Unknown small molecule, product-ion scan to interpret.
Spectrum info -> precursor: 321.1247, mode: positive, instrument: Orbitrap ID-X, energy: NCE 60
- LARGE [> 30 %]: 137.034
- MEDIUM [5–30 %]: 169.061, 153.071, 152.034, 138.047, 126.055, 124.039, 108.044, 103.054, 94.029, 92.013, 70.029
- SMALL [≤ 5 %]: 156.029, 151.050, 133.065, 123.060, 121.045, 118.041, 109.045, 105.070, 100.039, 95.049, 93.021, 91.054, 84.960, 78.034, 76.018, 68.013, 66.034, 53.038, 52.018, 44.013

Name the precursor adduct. [M+H]+. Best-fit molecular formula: C16H17FN2O4. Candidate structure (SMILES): c1(OC)ccc(C(C)NC(=O)c2c[nH]c(=O)cc2OC)cc1F.
